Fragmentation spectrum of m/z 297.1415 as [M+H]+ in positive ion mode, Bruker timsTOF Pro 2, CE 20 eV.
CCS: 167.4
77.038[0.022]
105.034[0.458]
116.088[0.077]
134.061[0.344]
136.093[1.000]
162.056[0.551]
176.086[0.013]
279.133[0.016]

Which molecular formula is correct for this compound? C15H18F2N2O2
Are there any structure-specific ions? 105.034 = benzoyl, 77.038 = phenyl
What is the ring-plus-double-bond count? 7
Notes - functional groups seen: amide; benzene ring; piperidine
Tentative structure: CC1CN(C(=O)CNC(=O)c2ccccc2)CCC1(F)F
